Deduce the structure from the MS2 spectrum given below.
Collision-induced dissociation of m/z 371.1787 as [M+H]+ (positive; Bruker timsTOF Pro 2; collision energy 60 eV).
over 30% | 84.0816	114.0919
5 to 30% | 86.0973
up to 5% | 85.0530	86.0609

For [M+H]+ the neutral molecule weighs 371.1787 - 1.0073 = 370.1714.
Taking C18H24F2N2O4 from the 74 candidates at 10 ppm (+2.7 ppm error, RDBE 7).
Assigned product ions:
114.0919 C6H12NO+, loss of C12H13F2NO3
86.0973 C5H12N+, loss of C13H13F2NO4
84.0816 C5H10N+, loss of C13H15F2NO4
Candidate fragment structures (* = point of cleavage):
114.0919 *C1COCCN1CC
Hence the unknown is CCN1CCOCC1C(=O)N1CCOC(c2cccc(OC(F)F)c2)C1, corresponding to C18H24F2N2O4.
